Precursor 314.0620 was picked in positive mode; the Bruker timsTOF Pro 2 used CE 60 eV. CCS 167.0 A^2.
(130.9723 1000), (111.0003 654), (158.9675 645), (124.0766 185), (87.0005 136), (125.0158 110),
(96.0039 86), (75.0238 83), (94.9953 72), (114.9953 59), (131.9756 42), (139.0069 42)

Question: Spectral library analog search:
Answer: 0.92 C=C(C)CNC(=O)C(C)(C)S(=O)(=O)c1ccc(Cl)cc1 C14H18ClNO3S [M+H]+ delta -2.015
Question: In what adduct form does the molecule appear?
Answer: [M+H]+
Question: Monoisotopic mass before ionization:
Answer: 313.0539
Question: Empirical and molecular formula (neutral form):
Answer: C14H16ClNO3S
Question: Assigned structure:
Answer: C#CC(C)NC(=O)C(C)(C)S(=O)(=O)c1ccc(Cl)cc1
